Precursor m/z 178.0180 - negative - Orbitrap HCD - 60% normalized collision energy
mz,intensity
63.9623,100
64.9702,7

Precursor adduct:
[M-H]-
Neutral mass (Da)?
179.0252
Which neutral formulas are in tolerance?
C5H9NO4S (+0.3 ppm), C8H6ClN3 (+1.4 ppm), C4H7FN3O2P (-4.0 ppm), C5H7ClFN3O (-5.0 ppm)
What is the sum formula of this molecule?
C5H9NO4S
Give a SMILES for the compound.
O=C(O)CN1CCCS1(=O)=O
